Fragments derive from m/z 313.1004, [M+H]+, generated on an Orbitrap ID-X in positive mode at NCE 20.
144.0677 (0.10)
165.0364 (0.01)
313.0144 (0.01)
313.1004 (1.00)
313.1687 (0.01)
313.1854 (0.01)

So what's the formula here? C17H16N2O2S. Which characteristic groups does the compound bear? sulfonamide; benzene ring; pyridine. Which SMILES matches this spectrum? Cc1ccc(S(=O)(=O)Nc2cnc3ccccc3c2)cc1C.
